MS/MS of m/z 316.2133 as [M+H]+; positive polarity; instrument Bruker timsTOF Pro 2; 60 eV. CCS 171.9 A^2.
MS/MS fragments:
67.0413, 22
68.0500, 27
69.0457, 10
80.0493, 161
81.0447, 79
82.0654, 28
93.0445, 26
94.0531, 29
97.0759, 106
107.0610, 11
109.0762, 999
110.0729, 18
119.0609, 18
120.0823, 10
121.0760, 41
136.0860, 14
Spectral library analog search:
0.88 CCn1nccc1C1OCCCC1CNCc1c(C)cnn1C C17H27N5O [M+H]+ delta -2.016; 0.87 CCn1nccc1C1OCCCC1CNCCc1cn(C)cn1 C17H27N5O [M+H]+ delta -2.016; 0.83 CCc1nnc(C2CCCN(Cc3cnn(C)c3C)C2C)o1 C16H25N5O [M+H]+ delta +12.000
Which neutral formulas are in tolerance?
C17H25N5O (+0.4 ppm), C9H27ClFN9 (-0.6 ppm), C14H26FN5O2 (-3.3 ppm), C16H29NO5 (+4.6 ppm), C9H26FN7O4 (+9.5 ppm); 11 CHNOPSFCl formulas within 10 ppm
What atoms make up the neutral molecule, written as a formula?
C17H25N5O
Q: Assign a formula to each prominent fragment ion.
121.0760 C7H9N2+; 109.0762 C6H9N2+; 97.0759 C5H9N2+; 81.0447 C4H5N2+; 80.0493 C5H6N+
Assigned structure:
Cc1c(CNC2CCOC2c2cnn(CC3CC3)c2)cnn1C
Assigned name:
(2R,3S)-2-[1-(cyclopropylmethyl)-1H-pyrazol-4-yl]-N-[(1,5-dimethyl-1H-pyrazol-4-yl)methyl]oxolan-3-amine
